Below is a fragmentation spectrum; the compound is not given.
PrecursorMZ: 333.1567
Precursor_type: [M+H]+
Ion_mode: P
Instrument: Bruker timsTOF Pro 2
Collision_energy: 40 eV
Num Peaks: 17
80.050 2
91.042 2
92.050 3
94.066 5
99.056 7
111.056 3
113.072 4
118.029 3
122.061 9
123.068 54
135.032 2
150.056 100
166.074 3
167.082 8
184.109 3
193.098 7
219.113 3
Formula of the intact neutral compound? C16H20N4O4. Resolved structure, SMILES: COc1cc(CC(=O)NC2COCC2Oc2cnn(C)c2)ccn1.
